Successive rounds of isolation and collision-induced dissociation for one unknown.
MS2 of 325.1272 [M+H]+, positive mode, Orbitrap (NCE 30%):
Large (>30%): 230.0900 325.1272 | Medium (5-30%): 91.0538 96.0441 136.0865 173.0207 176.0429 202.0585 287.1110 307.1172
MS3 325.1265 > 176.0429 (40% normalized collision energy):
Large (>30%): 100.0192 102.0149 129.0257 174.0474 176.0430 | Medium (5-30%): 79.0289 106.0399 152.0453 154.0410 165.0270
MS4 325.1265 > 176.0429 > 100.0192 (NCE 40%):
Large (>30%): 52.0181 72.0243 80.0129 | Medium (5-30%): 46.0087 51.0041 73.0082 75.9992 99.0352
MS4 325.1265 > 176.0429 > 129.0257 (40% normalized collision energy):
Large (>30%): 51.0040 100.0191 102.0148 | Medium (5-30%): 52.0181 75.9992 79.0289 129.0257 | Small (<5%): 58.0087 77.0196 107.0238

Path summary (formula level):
C15H16F3N4O+ -(C9H11NO)-> C6H5F3N3+ -(CH2FN)-> C5H3F2N2+
Question: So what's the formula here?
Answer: C15H15F3N4O
Question: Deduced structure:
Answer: FC(F)(F)c1ccnc(N2CCC(COc3ccccn3)C2)n1
